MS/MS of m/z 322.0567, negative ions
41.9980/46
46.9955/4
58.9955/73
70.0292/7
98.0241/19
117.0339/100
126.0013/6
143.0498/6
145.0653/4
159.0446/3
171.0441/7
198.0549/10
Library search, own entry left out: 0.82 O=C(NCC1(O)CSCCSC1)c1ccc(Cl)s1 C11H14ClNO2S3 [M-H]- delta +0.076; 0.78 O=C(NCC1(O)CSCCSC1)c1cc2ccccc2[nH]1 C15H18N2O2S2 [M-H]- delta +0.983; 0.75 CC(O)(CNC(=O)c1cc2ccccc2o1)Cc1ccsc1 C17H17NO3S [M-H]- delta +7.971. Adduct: [M-H]-. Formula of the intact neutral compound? C15H17NO3S2. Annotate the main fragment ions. 117.0339 C8H5O-; 58.9955 C2H3S-; 41.9980 CNO-. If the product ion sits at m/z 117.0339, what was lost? C7H11NO2S2. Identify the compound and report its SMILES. c1c(C(=O)NCC2(O)CSCCSC2)oc2ccccc12. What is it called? N-[(6-Hydroxy-1,4-dithiepan-6-yl)methyl]-1-benzofuran-2-carboxamide. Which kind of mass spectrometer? Orbitrap ID-X. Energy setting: NCE 60%.
